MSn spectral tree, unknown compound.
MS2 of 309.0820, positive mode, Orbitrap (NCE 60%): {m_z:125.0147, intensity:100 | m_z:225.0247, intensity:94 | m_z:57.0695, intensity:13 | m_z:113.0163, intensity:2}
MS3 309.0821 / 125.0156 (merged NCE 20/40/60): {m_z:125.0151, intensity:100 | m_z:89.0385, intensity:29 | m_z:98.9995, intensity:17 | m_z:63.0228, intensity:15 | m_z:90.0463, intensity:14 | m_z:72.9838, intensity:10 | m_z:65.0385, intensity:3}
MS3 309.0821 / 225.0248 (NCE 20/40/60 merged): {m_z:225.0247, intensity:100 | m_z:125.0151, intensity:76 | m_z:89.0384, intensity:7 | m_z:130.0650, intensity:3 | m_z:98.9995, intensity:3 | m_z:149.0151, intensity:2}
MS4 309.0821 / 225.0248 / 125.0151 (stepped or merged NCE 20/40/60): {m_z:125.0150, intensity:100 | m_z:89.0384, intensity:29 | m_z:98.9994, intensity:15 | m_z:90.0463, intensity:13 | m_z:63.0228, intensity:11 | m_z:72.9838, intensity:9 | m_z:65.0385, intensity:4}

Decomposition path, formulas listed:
C15H18ClN2OS+, minus C8H12N2OS gives C7H6Cl+
C15H18ClN2OS+, minus C5H8O gives C10H10ClN2S+, minus C3H4N2S gives C7H6Cl+
Question: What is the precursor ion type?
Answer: [M+H]+
Question: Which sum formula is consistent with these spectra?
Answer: C15H17ClN2OS
Question: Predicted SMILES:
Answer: CCCCC(=O)Nc1ncc(Cc2ccccc2Cl)s1
